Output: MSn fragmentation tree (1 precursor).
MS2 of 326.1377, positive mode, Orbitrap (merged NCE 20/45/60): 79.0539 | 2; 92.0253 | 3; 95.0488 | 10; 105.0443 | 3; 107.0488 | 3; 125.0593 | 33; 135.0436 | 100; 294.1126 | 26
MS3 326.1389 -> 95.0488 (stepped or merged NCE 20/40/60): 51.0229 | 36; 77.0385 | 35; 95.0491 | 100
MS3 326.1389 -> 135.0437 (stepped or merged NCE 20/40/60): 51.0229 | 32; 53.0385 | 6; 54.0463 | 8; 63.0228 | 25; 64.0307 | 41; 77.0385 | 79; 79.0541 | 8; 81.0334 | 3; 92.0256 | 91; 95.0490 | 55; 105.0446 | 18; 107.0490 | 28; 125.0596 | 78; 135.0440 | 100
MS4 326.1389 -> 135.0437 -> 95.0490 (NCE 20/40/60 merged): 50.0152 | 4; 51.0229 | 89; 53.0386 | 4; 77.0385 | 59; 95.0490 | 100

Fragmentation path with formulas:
C19H20NO4+ -(C13H13NO3)-> C6H7O+
C19H20NO4+ -(C11H13NO2)-> C8H7O2+ -(C2O)-> C6H7O+
Adduct	[M+H]+
Formula	C19H19NO4
Smiles	COc1cccc(C(=O)NCC(OC)c2cc3ccccc3o2)c1
